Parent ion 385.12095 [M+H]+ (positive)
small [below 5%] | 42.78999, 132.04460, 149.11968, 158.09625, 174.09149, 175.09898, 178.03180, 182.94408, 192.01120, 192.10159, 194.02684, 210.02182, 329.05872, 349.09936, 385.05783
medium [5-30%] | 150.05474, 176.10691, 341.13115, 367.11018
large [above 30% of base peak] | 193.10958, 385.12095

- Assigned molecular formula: C20H20N2O4S
- Fragmentation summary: 367.11018 C20H19N2O3S+; 341.13115 C19H21N2O2S+; 193.10958 C11H15NO2+; 176.10691 C11H14NO+; 150.05474 C8H8NO2+; 149.11968 C10H15N+
- What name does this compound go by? 2-[butyl(quinolin-8-ylsulfonyl)amino]benzoic acid
- Output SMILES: CCCCN(c1ccccc1C(=O)O)S(=O)(=O)c1cccc2cccnc12
- Which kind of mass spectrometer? Orbitrap ID-X
- CE: 20% (normalized)
